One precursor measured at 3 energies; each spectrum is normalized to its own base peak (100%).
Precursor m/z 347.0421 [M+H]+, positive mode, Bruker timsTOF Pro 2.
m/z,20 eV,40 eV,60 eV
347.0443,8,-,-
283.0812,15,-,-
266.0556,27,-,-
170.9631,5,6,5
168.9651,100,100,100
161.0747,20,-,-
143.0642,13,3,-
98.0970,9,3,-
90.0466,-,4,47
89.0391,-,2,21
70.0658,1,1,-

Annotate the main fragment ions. 168.9651 C7H6Br+, 161.0747 C6H13N2OS+, 143.0642 C6H11N2S+, 90.0466 C7H6+, 89.0391 C7H5+
Give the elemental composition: C13H19BrN2O2S
Deduced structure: c1(Br)ccc(CS(=O)(=O)N2CCC(N)CC2C)cc1
